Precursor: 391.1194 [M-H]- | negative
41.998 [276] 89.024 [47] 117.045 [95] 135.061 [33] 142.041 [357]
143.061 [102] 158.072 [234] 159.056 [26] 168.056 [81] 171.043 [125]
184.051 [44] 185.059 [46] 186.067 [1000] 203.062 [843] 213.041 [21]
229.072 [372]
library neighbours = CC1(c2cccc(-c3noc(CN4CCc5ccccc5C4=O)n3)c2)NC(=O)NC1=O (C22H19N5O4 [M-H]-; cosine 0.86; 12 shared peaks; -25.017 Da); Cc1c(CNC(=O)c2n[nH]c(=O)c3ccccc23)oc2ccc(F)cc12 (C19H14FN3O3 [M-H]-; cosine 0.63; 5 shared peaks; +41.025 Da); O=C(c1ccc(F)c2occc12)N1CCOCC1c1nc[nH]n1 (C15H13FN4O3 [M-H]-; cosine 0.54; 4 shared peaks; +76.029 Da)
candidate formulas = C12H24F3N4O3PS (+2.0 ppm), C21H22F2O3S (+2.3 ppm), C17H22F2O8 (-4.1 ppm), C21H17FN4O3 (-4.6 ppm), C13H26FO10P (+4.9 ppm); 80 CHNOPSFCl formulas within 5 ppm
formula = C21H17FN4O3
fragments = 229.072 C11H9N4O2-, 186.067 C10H8N3O-, 41.998 CNO-
groups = imide, urea, benzene ring, aryl fluoride
smiles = CC1(c2cccc(-c3noc(C4CC4c4ccc(F)cc4)n3)c2)NC(=O)NC1=O
instrument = Orbitrap ID-X
collision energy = 45% (normalized)
